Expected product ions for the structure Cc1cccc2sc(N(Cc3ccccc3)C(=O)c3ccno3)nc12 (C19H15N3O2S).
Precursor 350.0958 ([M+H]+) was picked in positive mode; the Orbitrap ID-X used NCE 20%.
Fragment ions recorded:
91.0540 = 100 [C7H7+]
191.0272 = 13 [C9H7N2OS+]
233.0379 = 5
350.0950 = 18 [C19H16N3O2S+]
